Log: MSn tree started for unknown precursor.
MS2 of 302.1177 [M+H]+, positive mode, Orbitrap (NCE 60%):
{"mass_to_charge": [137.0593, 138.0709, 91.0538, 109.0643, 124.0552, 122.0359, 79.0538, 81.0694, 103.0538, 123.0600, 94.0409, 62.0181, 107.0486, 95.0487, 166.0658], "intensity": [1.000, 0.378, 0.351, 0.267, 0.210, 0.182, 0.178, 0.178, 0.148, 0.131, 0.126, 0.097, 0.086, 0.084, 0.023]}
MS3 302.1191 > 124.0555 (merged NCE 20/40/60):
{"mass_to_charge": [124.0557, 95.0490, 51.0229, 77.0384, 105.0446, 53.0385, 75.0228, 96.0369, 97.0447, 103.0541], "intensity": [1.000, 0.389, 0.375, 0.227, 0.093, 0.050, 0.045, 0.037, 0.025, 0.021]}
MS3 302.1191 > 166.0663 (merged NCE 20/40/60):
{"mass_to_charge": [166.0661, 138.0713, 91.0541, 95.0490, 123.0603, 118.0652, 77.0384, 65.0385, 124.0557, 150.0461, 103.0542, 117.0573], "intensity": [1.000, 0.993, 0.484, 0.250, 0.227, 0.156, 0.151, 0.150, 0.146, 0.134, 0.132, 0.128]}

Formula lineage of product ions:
C17H17FNO3+ -(C10H10O3)-> C7H7FN+
C17H17FNO3+ -(C8H8O2)-> C9H9FNO+
Candidate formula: C17H16FNO3. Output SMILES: COc1cccc2c1OC(C)C(=O)N(c1ccccc1F)C2.
